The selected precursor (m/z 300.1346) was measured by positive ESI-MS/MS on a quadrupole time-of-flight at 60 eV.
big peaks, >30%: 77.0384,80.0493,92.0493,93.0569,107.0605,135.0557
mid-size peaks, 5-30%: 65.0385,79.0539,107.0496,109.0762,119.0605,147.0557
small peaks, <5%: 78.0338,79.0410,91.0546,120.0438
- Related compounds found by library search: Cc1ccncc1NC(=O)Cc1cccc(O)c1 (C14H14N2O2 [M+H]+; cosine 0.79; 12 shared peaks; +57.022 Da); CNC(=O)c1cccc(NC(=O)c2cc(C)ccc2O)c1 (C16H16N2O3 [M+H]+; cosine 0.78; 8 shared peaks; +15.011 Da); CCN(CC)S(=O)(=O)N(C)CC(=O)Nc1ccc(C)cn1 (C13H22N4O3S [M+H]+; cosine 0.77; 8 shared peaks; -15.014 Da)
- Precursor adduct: [M+H]+
- Formula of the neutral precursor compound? C16H17N3O3
- Elemental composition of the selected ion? C16H18N3O3+
- Write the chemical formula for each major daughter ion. 135.0557 C7H7N2O+; 93.0569 C6H7N+; 92.0493 C6H6N+; 80.0493 C5H6N+; 77.0384 C6H5+
- Structure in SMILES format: O=C(CNC(=O)COc1ccccc1)NCc1cccnc1
